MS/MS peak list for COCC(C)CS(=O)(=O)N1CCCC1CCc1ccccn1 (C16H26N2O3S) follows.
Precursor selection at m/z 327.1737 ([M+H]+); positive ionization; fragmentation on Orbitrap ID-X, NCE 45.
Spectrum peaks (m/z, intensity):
45.0333: 49 C2H5O+
55.0540: 73 C4H7+
57.0696: 14 C4H9+
84.0804: 12 C5H10N+
85.0644: 24 C5H9O+
87.0800: 52 C5H11O+
93.0569: 22 C6H7N+
118.0647: 14 C8H8N+
119.0851: 100 C9H11+
132.0802: 12 C9H10N+
133.0881: 18 C9H11N+
151.0420: 23 C5H11O3S+
160.1118: 52 C11H14N+
177.1382: 17 C11H17N2+
327.1737: 29 C16H27N2O3S+
